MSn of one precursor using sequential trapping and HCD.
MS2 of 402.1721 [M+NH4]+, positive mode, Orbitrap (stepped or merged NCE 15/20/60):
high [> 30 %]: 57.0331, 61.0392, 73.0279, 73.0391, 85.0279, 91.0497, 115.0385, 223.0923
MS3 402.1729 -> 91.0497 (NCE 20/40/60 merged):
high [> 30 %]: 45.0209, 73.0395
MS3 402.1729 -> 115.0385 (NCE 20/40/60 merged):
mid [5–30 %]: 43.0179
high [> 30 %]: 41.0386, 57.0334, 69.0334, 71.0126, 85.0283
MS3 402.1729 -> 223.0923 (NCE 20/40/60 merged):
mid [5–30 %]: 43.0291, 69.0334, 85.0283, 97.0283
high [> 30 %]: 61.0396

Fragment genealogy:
C13H28N3O11+ -(C11H21NO9)-> C2H7N2O2+
C13H28N3O11+ -(C8H21N3O8)-> C5H7O3+
C13H28N3O11+ -(C6H13NO5)-> C7H15N2O6+
{"formula": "C13H24N2O11", "np_class": "Alkaloids; Pseudoalkaloids; Azo and Azoxy alkaloids", "smiles": "C[N+]([O-])=NCOC1OC(COC2OCC(O)C(O)C2O)C(O)C(O)C1O", "name": "Macrozamin"}
